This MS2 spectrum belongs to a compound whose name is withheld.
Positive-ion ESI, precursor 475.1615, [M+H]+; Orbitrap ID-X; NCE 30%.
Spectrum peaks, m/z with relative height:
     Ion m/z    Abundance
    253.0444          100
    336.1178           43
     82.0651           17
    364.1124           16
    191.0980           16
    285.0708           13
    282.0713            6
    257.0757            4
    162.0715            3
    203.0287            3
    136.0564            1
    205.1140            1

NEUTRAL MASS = 474.1537
PRECURSOR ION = C23H25F2N4O3S+
FRAGMENTS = 364.1124 C17H19FN3O3S+; 336.1178 C16H19FN3O2S+; 257.0757 C11H14FN2O2S+; 253.0444 C11H10FN2O2S+; 191.0980 C11H12FN2+; 82.0651 C5H8N+
FORMULA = C23H24F2N4O3S
RDBE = 13
GROUPS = amide; sulfonamide; benzene ring; piperidine; pyrazole; aryl fluoride
SMILES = Cc1nn(-c2ccc(F)cc2)c(C)c1S(=O)(=O)N1CCC(C(=O)Nc2ccccc2F)CC1
NAME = N-(2-fluorophenyl)-1-{[1-(4-fluorophenyl)-3,5-dimethyl-1H-pyrazol-4-yl]sulfonyl}piperidine-4-carboxamide
